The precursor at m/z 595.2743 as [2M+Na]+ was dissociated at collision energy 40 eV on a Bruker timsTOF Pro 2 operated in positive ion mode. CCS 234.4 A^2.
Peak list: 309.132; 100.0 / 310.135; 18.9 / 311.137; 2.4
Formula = C15H18N4O2
Fragments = 309.132 C15H18N4NaO2+
